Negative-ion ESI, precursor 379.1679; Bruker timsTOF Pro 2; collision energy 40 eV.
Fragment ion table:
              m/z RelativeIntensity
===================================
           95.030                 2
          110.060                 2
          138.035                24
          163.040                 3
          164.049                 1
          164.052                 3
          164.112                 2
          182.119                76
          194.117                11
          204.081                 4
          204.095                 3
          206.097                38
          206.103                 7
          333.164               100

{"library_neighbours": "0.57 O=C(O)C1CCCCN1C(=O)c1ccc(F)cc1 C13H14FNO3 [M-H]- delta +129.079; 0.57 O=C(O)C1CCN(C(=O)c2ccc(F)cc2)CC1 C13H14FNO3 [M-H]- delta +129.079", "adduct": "[M+HCOO]-", "candidate_formulas": "C20H27ClO2 (-0.8 ppm), C18H23FN2O3 (+1.3 ppm), C16H25F3N2S (+1.9 ppm), C12H24FN6O2P (+4.4 ppm); 38 CHNOPSFCl formulas within 10 ppm", "formula": "C18H23FN2O3", "smiles": "c1(C(=O)N2CCCC(C(=O)NC3(C)CCOC3)C2)ccc(F)cc1"}
